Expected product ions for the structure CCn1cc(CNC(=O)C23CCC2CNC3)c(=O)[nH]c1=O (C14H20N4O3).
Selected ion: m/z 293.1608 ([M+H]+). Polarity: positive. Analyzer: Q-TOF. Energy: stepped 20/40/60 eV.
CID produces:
77.0386:30[C6H5+] 79.0546:38[C6H7+] 80.0497:27[C5H6N+] 81.0576:48[C5H7N+] 82.0290:22 94.0653:159[C6H8N+] 96.0811:551[C6H10N+] 110.0606:288[C6H8NO+] 124.0761:92[C7H10NO+] 125.0355:26[C5H5N2O2+] 141.1030:504[C7H13N2O+] 153.0667:999[C7H9N2O2+] 153.1027:24[C8H13N2O+] 170.0929:29[C7H12N3O2+] 293.1620:931[C14H21N4O3+]
